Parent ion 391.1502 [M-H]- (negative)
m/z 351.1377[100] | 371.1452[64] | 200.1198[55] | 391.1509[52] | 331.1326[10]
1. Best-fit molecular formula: C18H19F3N6O
2. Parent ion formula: C18H18F3N6O-
3. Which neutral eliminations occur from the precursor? FH (hydrogen fluoride) to 371.1452
4. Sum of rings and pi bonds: 11
5. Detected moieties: urea; pyridine; piperidine; pyrazole; trifluoromethyl
6. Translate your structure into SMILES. C1CN(C(=O)Nc2cnn(CC(F)(F)F)c2)CCC1c1c[nH]c2ncccc12
7. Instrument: Bruker timsTOF Pro 2
8. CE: 20 eV
9. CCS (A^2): 198.5
